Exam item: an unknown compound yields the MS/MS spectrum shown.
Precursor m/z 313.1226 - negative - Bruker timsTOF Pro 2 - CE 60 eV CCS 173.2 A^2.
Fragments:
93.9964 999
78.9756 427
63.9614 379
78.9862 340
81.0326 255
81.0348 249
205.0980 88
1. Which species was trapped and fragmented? [M-H]-
2. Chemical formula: C14H22N2O4S
3. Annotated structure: Cc1occc1C(=O)N1CCCCC1CCNS(C)(=O)=O
